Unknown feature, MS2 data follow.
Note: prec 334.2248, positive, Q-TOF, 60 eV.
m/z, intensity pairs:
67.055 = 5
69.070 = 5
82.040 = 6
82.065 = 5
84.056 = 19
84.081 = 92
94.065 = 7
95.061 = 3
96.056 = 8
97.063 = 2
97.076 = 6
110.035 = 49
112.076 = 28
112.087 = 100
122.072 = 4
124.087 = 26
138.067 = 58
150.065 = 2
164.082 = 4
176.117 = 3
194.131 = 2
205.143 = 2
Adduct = [M+H]+
Formula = C17H27N5O2
Groups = amide; urea; piperidine; pyrazole
Smiles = C1CCC(NC(=O)N2CCCC(C(=O)Nc3cc(CC)n[nH]3)C2)C1
